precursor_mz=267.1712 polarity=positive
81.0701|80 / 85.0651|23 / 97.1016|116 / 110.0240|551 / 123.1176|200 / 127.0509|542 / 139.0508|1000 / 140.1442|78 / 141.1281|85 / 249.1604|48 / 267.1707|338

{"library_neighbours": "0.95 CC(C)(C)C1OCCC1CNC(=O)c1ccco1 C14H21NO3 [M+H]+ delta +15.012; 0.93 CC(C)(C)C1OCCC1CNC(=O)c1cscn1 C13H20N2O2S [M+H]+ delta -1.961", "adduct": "[M+H]+", "neutral_mass": "266.1630", "formula": "C14H22N2O3", "fragments": "139.0508 C6H7N2O2+, 127.0509 C5H7N2O2+, 123.1176 C9H15+, 110.0240 C5H4NO2+, 97.1016 C7H13+", "groups": "amide", "smiles": "CC(C)(C)C1OCCC1CNC(=O)Cc1ccon1", "instrument": "Bruker timsTOF Pro 2", "collision_energy": "20 eV", "ccs": "160.7"}
